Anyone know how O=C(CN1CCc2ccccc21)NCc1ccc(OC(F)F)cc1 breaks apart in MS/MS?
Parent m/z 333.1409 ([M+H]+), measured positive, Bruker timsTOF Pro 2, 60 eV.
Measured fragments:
- Tall (30-100%): 107.0494 [C7H7O+] 117.0578 [C8H7N+] 132.0813 [C9H10N+]
- Medium (5-30%): 77.0386 [C6H5+] 79.0543 [C6H7+] 103.0542 [C8H7+] 105.0700 [C8H9+] 115.0547 [C9H7+] 130.0657 [C9H8N+] 131.0728 [C9H9N+]
- Short (0-5%): 90.0464 [C7H6+] 91.0540 [C7H7+] 119.0717 [C8H9N+]
